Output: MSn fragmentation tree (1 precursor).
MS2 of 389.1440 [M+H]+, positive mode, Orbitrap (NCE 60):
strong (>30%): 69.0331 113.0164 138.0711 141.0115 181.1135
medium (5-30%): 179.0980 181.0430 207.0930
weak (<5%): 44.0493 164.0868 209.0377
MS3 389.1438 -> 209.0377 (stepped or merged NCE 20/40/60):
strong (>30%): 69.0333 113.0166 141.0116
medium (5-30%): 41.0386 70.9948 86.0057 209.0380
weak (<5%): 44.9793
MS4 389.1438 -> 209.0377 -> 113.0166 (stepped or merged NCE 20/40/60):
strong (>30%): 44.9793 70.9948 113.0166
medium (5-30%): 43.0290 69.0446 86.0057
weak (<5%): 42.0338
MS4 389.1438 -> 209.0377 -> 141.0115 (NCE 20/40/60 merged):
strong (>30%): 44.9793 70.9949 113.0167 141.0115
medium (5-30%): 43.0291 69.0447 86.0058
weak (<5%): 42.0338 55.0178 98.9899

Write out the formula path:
C19H22FN4O2S+ -(C10H13FN2)-> C9H9N2O2S+ -(C5H4O2)-> C4H5N2S+
C19H22FN4O2S+ -(C10H13FN2)-> C9H9N2O2S+ -(C4H4O)-> C5H5N2OS+
formula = C19H21FN4O2S
smiles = O=C(Nc1nc(CC(=O)N2CCN(c3ccc(F)cc3)CC2)cs1)C1CC1
